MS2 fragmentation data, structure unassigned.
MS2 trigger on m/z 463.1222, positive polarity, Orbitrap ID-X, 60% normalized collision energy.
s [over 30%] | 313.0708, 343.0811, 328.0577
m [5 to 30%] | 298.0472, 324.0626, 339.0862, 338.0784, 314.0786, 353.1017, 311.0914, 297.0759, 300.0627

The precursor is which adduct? [M+H]+. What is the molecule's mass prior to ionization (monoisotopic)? 462.1162. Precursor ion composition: C22H23O11+. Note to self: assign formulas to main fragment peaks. 343.0811 C18H15O7+; 339.0862 C19H15O6+; 338.0784 C19H14O6+; 328.0577 C17H12O7+; 324.0626 C18H12O6+; 314.0786 C17H14O6+; 313.0708 C17H13O6+; 298.0472 C16H10O6+. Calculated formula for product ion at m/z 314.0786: C17H14O6+. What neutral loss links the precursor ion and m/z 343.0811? C4H8O4. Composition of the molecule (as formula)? C22H22O11. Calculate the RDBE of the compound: 12. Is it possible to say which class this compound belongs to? Phenylpropanoids and polyketides / Flavonoids. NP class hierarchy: Shikimates and Phenylpropanoids > Flavonoids > Flavones. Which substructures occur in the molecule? phenol; alcohol; methoxy; benzene ring. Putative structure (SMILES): COc1cc(-c2cc(=O)c3c(O)c(C4OC(CO)C(O)C(O)C4O)c(O)cc3o2)ccc1O. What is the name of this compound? Isoscoparin. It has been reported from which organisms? Isatis tinctoria, Gentiana sino-ornata and others.
